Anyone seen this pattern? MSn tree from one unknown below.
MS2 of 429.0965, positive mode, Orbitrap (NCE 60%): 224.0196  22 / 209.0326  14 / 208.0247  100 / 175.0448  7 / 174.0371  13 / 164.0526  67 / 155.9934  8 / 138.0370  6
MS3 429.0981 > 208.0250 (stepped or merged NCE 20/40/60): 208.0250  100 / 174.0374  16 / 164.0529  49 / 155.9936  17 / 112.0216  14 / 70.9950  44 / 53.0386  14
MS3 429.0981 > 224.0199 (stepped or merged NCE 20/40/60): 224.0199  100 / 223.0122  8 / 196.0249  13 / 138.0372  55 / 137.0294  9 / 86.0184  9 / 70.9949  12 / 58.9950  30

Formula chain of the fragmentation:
C18H25N2O4S3+ -(C8H15NO4S)-> C10H10NS2+
C18H25N2O4S3+ -(C8H15NO3S)-> C10H10NOS2+
adduct: [M+H]+
formula: C18H24N2O4S3
name: ETHYL 1-{[5-(4,5-DIMETHYL-1,3-THIAZOL-2-YL)-2-METHYLTHIOPHEN-3-YL]SULFONYL}PIPERIDINE-3-CARBOXYLATE
smiles: CCOC(=O)C1CCCN(S(=O)(=O)c2cc(-c3nc(C)c(C)s3)sc2C)C1
